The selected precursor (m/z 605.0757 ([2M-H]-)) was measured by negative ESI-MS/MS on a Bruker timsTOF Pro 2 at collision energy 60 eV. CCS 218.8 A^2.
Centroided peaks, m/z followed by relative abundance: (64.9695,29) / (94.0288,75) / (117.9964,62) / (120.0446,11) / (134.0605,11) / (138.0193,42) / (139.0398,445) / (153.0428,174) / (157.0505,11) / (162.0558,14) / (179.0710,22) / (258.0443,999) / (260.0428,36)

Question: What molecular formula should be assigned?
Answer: C11H13NO7S
Question: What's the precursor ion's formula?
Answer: C22H25N2O14S2-
Question: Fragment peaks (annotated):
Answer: 258.0443 C10H12NO5S-; 139.0398 C7H7O3-; 117.9964 C3H4NO2S-
Question: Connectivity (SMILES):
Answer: COC(=O)c1cc(S(=O)(=O)N2CC(C(=O)O)C2)oc1C
